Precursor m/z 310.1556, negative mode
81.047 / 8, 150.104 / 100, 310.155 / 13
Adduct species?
[M-H]-
Possible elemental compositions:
C18H21N3O2 (-1.6 ppm), C12H27Cl2N5 (-4.7 ppm), C11H26FN5S2 (+4.9 ppm), C15H22FN3O3 (-5.3 ppm), C10H22FN5O5 (+7.6 ppm); 25 CHNOPSFCl formulas within 10 ppm
What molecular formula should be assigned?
C18H21N3O2
Connectivity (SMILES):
C1CCN(C(=O)Cc2ccc3c(c2)CCO3)CC1c1ccn[nH]1
Which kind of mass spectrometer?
Bruker timsTOF Pro 2
CE:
20/40/60 eV combined
Collision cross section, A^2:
171.0
